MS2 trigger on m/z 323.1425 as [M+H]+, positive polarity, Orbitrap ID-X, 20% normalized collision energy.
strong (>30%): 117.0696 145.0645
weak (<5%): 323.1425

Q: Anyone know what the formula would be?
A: C16H22N2O3S
Q: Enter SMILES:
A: CCS(=O)(=O)N1CCN(C(=O)C2(c3ccccc3)CC2)CC1
